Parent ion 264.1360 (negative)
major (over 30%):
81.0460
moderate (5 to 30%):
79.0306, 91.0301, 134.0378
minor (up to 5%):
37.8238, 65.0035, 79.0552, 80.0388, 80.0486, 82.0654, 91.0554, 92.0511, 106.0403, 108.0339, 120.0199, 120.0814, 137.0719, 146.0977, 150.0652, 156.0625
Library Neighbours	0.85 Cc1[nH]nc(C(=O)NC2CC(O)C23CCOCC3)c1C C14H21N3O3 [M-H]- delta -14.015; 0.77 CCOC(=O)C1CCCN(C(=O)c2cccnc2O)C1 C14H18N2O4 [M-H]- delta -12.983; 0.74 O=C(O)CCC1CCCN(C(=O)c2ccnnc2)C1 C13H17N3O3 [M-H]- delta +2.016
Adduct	[M-H]-
Neutral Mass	265.1426
Candidate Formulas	C13H19N3O3 (+2.4 ppm), C11H16FN7 (-7.0 ppm), C13H22ClF2N (+9.0 ppm); 10 CHNOPSFCl formulas within 10 ppm
Formula	C13H19N3O3
Smiles	Cc1c[nH]nc1C(=O)NC1CC(O)C12CCOCC2
Instrument	Bruker timsTOF Pro 2
Collision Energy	60 eV
Ccs	165.4
